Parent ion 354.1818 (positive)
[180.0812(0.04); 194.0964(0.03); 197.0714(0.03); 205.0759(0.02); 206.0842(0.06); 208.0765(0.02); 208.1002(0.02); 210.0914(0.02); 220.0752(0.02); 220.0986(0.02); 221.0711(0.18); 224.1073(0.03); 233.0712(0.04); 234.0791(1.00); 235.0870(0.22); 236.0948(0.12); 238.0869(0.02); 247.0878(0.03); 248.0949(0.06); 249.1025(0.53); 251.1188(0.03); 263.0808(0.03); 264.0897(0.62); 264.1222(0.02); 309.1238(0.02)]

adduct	[M+H]+
formula	C20H23N3O3
precursor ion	C20H24N3O3+
fragments	264.0897 C16H12N2O2+, 263.0808 C16H11N2O2+, 249.1025 C16H13N2O+, 248.0949 C16H12N2O+, 236.0948 C15H12N2O+, 235.0870 C15H11N2O+, 234.0791 C15H10N2O+, 233.0712 C15H9N2O+
class	Organoheterocyclic compounds > Pyridines and derivatives > Phenylpyridines
smiles	COc1cc(-c2cn(C)c(=O)c3cnccc23)cc(OC)c1CN(C)C
instrument	Orbitrap ID-X
collision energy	60% (normalized)
